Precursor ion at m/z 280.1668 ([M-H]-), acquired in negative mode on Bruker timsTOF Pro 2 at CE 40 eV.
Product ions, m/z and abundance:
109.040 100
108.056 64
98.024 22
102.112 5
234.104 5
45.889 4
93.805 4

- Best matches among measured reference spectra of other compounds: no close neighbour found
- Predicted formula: C14H23N3O3
- Exercise: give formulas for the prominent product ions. 109.040 C5H5N2O-, 108.056 C5H6N3-, 98.024 C4H4NO2-
- Can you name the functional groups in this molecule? urea, morpholine
- What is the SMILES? CCc1noc(C)c1NC(=O)N1CCOC(C)(CC)C1
